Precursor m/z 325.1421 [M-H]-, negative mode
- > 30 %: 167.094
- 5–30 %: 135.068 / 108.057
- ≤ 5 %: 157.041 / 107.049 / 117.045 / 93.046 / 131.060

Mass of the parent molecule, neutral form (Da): 326.1491. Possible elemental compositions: C18H21F3O2 (0.0 ppm), C16H18N6O2 (+0.8 ppm), C12H23FN2O7 (+1.4 ppm), C17H27O2PS (+7.5 ppm), C16H20F6 (+7.5 ppm); 44 CHNOPSFCl formulas within 10 ppm. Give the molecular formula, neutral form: C16H18N6O2. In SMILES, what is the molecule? COC1CN(C(=O)Cn2cc3ccccc3n2)CC1c1c[nH]nn1. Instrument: Bruker timsTOF Pro 2. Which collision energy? 40 eV. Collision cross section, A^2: 179.8.
